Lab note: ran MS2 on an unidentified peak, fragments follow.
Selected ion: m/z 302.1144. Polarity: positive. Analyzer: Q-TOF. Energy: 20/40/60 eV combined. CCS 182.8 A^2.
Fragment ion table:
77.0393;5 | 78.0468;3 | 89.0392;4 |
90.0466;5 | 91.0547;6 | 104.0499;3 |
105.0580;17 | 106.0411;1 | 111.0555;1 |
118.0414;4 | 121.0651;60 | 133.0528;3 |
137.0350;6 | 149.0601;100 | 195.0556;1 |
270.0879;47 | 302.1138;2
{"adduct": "[M+H]+", "formula": "C15H15N3O4", "smiles": "COC(=O)c1ccc(CNC(=O)c2ccc(=O)n(C)n2)cc1"}
